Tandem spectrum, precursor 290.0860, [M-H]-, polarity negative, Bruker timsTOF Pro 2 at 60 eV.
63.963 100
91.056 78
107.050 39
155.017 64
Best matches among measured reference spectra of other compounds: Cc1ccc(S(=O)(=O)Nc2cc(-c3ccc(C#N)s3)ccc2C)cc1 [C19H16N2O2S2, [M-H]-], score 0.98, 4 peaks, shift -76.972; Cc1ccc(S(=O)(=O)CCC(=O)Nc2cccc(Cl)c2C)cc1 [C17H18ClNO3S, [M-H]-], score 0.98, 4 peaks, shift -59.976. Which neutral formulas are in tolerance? C15H17NO3S (+1.2 ppm), C11H17NO8 (-7.4 ppm), C9H17ClF3N3O2 (-9.8 ppm); 31 CHNOPSFCl formulas within 10 ppm. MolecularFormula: C15H17NO3S. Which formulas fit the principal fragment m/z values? 155.017 C7H7O2S-; 107.050 C7H7O-; 91.056 C7H7-; 63.963 O2S-. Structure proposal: CCOc1ccc(NS(=O)(=O)c2cccc(C)c2)cc1.
